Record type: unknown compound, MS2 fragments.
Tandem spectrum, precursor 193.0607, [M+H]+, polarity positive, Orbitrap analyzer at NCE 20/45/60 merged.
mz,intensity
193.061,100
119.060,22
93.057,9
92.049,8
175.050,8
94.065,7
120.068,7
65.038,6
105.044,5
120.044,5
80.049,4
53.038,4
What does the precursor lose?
H2O (water) to 175.050
MolecularFormula:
C9H8N2O3
Structure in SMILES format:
Cn1cc(-c2ccc(C(=O)O)o2)cn1
